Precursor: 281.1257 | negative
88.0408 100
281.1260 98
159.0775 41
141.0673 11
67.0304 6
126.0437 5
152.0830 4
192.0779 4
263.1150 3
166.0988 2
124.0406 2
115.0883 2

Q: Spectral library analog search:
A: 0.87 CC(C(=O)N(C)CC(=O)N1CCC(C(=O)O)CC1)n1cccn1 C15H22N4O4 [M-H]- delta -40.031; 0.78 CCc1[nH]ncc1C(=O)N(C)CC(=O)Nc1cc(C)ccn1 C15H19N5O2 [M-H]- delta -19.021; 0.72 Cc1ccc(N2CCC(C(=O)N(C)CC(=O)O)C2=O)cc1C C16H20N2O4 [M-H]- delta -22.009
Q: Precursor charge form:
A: [M-H]-
Q: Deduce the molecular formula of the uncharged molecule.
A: C12H18N4O4
Q: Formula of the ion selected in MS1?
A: C12H17N4O4-
Q: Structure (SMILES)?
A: CC(NC(=O)CN(C)C(=O)C(C)n1cccn1)C(=O)O
Q: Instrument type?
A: Bruker timsTOF Pro 2
Q: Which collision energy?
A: stepped 20/40/60 eV
Q: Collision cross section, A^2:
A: 168.2
